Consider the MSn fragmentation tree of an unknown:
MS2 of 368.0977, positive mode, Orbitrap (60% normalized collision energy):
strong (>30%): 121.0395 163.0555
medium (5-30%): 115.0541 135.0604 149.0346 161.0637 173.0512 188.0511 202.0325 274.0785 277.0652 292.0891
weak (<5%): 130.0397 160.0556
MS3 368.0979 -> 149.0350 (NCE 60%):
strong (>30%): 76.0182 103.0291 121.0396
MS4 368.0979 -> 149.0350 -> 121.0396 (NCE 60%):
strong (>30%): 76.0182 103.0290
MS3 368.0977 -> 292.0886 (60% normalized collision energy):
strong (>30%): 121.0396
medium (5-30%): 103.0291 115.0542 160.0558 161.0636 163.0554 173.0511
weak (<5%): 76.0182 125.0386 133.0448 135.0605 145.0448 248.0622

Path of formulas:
C18H15FN5OS+ -(CH4N2S)-> C17H11FN3O+
{"adduct": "[M+H]+", "formula": "C18H14FN5OS", "name": "Atabecestat", "smiles": "CC1(c2cc(NC(=O)c3ccc(C#N)cn3)ccc2F)C=CSC(N)=N1"}
